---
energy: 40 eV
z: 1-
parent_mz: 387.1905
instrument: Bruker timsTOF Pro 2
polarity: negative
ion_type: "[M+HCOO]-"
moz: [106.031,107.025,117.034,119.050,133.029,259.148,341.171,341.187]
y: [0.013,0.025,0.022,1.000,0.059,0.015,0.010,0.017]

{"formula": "C20H26N2O3", "precursor_ion": "C21H27N2O5-", "groups": "amide; benzene ring", "smiles": "O=C(NCCCN(C(=O)C1CCC1)C1CC1)C1COc2ccccc21"}
